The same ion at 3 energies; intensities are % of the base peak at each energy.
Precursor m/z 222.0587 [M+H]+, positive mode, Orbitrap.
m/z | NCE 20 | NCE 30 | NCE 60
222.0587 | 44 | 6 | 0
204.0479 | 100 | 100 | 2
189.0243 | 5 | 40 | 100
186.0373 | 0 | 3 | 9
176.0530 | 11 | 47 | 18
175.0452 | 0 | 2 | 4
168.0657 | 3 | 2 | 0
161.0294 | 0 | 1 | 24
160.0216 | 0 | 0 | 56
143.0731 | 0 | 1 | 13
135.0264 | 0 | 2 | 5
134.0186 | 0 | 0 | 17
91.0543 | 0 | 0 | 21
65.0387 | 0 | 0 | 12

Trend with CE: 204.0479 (C11H10NOS+) dominant early, 189.0243 (C10H7NOS+) dominant late.
Major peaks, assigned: 204.0479 C11H10NOS+, 189.0243 C10H7NOS+, 176.0530 C10H10NS+, 161.0294 C9H7NS+, 160.0216 C9H6NS+, 65.0387 C5H5+. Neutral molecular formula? C11H11NO2S. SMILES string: Cc1ccc(C)n1-c1ccsc1C(=O)O.
